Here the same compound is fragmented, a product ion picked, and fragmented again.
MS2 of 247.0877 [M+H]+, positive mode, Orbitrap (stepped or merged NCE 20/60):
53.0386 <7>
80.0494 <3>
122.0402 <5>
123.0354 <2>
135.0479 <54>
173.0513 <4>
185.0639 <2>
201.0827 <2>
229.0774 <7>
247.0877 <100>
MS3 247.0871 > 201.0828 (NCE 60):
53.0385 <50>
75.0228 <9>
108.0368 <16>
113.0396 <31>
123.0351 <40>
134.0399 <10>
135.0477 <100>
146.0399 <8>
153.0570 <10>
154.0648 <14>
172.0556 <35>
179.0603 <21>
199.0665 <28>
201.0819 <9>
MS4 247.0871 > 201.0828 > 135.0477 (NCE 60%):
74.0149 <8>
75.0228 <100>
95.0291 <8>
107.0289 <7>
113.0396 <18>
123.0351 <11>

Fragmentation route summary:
C13H12FN2O2+ -(CH2O2)-> C12H10FN2+
Elemental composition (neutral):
C13H11FN2O2
Please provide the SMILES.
C1CCc2c1c(C(=O)O)nn2-c1ccccc1F
So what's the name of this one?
1-(2-fluorophenyl)-1H,4H,5H,6H-cyclopenta[c]pyrazole-3-carboxylic acid
